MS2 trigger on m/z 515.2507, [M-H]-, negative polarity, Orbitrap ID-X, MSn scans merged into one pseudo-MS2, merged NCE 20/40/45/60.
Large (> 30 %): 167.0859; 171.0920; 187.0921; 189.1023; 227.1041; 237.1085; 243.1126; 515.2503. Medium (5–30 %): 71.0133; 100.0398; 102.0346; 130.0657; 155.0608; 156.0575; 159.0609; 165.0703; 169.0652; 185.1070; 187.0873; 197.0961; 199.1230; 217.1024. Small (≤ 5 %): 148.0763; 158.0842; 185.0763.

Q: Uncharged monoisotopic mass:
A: 516.2600
Q: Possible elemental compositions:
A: C20H43ClFN6O2PS (+0.3 ppm), C18H40N6O9S (+0.4 ppm), C35H36N2S (-3.8 ppm), C29H35F3N2O3 (-3.9 ppm), C20H37F4N6O3P (-4.1 ppm); 121 CHNOPSFCl formulas within 5 ppm
Q: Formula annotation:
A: C29H35F3N2O3
Q: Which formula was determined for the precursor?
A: C29H34F3N2O3-
Q: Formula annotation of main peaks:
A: 227.1041 C13H14F3-, 171.0920 C11H11N2-, 167.0859 C13H11-
Q: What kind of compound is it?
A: Trifluoromethylbenzenes
Q: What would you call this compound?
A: Siponimod
Q: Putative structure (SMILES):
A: CCc1cc(C(C)=NOCc2ccc(C3CCCCC3)c(C(F)(F)F)c2)ccc1CN1CC(C(=O)O)C1
